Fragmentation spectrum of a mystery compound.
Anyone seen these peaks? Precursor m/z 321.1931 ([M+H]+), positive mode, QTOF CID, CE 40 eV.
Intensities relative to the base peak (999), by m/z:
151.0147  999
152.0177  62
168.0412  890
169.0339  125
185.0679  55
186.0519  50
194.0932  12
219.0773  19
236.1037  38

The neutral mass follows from [M+H]+ as 321.1931 - 1.0073 = 320.1858 Da.
Got 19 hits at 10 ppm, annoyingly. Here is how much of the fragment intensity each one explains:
C16H24N4O3 +3.1 ppm, 95%
C14H26F2N4S +3.7 ppm, 95%
C11H25ClN8O +5.7 ppm, 95%
Parsimony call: C16H24N4O3 (+3.1 ppm, RDBE 7) beats C14H26F2N4S, which covers the fragments equally but needs more heteroatom kinds.
Product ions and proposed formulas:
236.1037 C11H14N3O3+, loss of C5H11N
185.0679 C6H9N4O3+, loss of C10H16
168.0412 C6H6N3O3+, loss of C10H19N
151.0147 C6H3N2O3+, loss of C10H22N2
Fragmentation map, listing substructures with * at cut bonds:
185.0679 *NC(=O)c1nn(C)c(C(=O)N*)c1O
151.0147 *C(=O)c1nn(C)c(C(*)=O)c1O
All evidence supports C16H24N4O3 with the connectivity Cn1nc(C(=O)NC2(C)CCC2)c(O)c1C(=O)NC1(C)CCC1.
